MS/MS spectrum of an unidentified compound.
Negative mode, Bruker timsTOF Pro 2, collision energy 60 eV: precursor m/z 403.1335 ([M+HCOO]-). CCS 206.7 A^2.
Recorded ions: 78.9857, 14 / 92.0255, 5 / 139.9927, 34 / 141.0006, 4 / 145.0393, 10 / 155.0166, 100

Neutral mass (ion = [M+HCOO]-): 403.1335 - 44.9982 = 358.1353 Da.
Formula: C19H22N2O3S, +0.5 ppm, RDBE 10 (one of 90 candidates at 10 ppm).
Subformula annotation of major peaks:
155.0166 C7H7O2S-, loss of C13H16N2O3
145.0393 C8H5N2O-, loss of C12H18O4S
141.0006 C6H5O2S-, loss of C14H18N2O3
139.9927 C6H4O2S-, loss of C14H19N2O3
78.9857 CH3O2S-, loss of C19H20N2O3
Spectrum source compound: CS(=O)(=O)c1ccc(CNC(=O)NC2CC(c3ccccc3)C2)cc1, C19H22N2O3S.
